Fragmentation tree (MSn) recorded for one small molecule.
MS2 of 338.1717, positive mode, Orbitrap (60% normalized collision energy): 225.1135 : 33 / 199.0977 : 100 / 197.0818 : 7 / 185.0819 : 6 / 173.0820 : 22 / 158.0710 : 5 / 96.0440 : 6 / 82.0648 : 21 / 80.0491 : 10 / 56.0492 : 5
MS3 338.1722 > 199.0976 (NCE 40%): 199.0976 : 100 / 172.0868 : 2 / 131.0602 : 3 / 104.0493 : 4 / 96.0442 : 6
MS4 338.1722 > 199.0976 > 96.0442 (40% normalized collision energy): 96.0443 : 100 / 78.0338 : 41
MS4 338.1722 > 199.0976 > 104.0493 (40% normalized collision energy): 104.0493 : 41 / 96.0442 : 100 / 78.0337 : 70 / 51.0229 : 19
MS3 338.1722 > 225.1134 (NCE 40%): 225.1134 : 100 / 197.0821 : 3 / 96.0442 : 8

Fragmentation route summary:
C17H20N7O+ -(C6H9N3O)-> C11H11N4+
C17H20N7O+ -(C4H7N3O)-> C13H13N4+
Q: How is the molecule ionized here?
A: [M+H]+
Q: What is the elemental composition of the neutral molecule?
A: C17H19N7O
Q: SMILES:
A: Cc1noc(CN2CCN(c3ccc(-c4ccccn4)nn3)CC2)n1
